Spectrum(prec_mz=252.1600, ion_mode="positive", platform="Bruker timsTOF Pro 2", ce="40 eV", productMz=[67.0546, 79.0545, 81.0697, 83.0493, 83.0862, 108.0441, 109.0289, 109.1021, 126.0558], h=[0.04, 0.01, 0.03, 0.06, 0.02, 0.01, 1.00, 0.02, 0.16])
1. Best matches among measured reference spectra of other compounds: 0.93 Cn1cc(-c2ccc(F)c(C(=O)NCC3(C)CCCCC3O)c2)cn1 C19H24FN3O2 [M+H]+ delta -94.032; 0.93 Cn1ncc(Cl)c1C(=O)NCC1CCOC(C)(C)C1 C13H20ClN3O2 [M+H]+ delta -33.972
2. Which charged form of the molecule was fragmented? [M+H]+
3. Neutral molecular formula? C14H21NO3
4. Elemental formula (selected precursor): C14H22NO3+
5. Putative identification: 5-methyl-N-[1-(oxan-4-yl)propyl]furan-2-carboxamide
6. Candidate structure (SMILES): CCC(NC(=O)c1ccc(C)o1)C1CCOCC1
